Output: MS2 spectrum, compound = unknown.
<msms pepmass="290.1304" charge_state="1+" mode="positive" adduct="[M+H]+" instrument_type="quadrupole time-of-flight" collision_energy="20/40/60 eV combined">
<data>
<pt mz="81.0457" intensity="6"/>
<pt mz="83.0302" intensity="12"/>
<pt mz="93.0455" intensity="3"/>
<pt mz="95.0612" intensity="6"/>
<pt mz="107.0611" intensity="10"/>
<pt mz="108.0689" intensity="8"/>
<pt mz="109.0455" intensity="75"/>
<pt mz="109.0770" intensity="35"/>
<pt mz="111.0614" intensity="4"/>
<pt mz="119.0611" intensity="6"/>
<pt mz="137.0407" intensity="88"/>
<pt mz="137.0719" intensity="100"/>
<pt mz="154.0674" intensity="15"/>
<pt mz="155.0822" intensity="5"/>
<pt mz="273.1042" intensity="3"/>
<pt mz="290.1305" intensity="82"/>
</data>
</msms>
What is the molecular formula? C15H16FN3O2
2D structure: Cc1c(F)cccc1C(=O)NC1(c2ncc[nH]2)CCOC1
